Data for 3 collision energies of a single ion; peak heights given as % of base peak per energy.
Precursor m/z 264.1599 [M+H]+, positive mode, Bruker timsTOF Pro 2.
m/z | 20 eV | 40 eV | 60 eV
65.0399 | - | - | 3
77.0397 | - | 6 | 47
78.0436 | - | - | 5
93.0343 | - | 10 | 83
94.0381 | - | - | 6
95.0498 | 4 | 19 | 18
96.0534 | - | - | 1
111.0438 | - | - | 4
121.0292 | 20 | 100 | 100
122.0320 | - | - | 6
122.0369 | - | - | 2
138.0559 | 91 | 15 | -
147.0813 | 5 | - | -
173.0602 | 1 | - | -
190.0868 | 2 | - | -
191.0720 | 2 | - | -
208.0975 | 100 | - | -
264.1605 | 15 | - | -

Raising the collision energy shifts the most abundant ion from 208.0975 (C11H14NO3+) to 121.0292 (C7H5O2+).
Q: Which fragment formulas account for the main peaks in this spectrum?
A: 208.0975 C11H14NO3+, 138.0559 C7H8NO2+, 121.0292 C7H5O2+, 95.0498 C6H7O+, 93.0343 C6H5O+, 77.0397 C6H5+
Q: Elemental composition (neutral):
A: C15H21NO3
Q: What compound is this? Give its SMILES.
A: O(C1CC(Oc2ccc(C(N)=O)cc2)C1)C(C)(C)C
